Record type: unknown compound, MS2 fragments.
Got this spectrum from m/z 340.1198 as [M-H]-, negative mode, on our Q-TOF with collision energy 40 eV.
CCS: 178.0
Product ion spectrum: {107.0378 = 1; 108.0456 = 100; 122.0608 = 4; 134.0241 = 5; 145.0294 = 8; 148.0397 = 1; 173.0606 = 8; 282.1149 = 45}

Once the [M-H]- adduct is accounted for, M = 340.1198 + 1.0073 = 341.1271 Da.
Elemental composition C19H19NO5 (+2.2 ppm, RDBE 11), picked from 58 formulas within 10 ppm.
Breaking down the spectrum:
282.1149 C17H16NO3-, loss of C2H2O2
173.0606 C11H9O2-, loss of C8H9NO3
145.0294 C9H5O2-, loss of C10H13NO3
134.0241 C7H4NO2-, loss of C12H14O3
108.0456 C6H6NO-, loss of C13H12O4
Fragment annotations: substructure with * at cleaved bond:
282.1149 *Oc1cccc(NC(=O)Cc2ccc3c(c2)CCCO3)c1
173.0606 *C(=O)Cc1ccc2c(c1)CCCO2
134.0241 *Oc1cccc(NC(*)=O)c1
108.0456 *Nc1cccc(O*)c1
Taken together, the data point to O=C(O)COc1cccc(NC(=O)Cc2ccc3c(c2)CCCO3)c1 (C19H19NO5).
